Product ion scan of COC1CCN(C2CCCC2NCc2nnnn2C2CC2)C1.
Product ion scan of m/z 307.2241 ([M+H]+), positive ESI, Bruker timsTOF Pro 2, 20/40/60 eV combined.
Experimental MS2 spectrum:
<pre>
[307.224,100.0] C15H27N6O+
[168.139,51.0] C10H18NO+
[98.097,25.6] C6H12N+
[140.108,20.7] C8H14NO+
[197.166,19.6] C11H21N2O+
[136.113,14.8] C9H14N+
[108.082,9.0] C7H10N+
[96.082,7.4] C6H10N+
[166.125,6.0] C10H16NO+
[224.177,5.2]
[178.135,4.9]
[114.092,4.7] C6H12NO+
[102.092,4.5] C5H12NO+
[134.097,4.3] C9H12N+
[206.141,2.5] C10H16N5+
[82.066,2.1] C5H8N+
</pre>
Ion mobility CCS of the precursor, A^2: 171.2
